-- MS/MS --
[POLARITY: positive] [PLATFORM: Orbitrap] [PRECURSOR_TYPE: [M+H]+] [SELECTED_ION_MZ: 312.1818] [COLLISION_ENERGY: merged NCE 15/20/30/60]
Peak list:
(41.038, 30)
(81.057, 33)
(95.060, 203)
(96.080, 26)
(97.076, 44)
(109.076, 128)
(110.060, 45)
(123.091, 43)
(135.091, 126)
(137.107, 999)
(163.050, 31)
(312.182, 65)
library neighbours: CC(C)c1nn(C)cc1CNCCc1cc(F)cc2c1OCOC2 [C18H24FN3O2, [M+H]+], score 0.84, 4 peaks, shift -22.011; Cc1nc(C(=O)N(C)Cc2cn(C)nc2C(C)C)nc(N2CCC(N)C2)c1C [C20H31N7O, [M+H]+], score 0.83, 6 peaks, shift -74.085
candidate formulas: C17H21N5O (-0.3 ppm), C13H26FNO6 (+0.3 ppm), C9H25N7O3S (+1.8 ppm); 10 CHNOPSFCl formulas within 5 ppm
formula: C17H21N5O
fragments: 137.107 C8H13N2+; 109.076 C6H9N2+; 95.060 C5H7N2+
groups: amide; pyridine; imidazole; pyrazole
smiles: CCCn1nc(C)cc1CN(C)C(=O)c1cn2ccccc2n1
